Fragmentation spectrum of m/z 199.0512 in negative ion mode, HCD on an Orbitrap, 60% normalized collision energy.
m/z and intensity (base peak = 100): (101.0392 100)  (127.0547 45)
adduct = [M-H]-
candidate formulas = C11H8N2O2 (-0.5 ppm), C8H12ClF3 (+2.6 ppm), C6H9ClN6 (+3.8 ppm)
formula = C11H8N2O2
groups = carboxylic acid, benzene ring
smiles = O=C(O)c1cnnc(-c2ccccc2)c1
name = 6-phenylpyridazine-4-carboxylic acid
